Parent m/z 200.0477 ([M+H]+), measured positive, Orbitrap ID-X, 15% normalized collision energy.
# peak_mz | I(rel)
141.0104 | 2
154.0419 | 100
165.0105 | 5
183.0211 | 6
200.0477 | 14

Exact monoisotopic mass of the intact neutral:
199.0400
What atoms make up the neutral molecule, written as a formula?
C9H10ClNO2
Name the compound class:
Carboxylic acids and derivatives / Amino acids, peptides, and analogues
Annotation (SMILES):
NC(Cc1ccc(Cl)cc1)C(=O)O
Putative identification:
Fenclonine
